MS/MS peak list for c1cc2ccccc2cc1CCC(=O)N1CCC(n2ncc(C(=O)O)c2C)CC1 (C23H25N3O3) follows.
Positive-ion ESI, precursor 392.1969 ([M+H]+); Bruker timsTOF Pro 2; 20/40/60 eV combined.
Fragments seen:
392.197:100 141.071:53 210.125:42 84.081:25 155.087:9 183.081:5 266.155:5 115.055:5
